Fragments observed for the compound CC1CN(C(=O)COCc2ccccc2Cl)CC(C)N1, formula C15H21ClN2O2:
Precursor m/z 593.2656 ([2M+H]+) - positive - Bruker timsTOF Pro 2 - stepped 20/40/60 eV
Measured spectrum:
S (30-100%): 125.016, 297.137
M (5-30%): 171.113
W (0-5%): 112.100
Collision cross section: 234.9
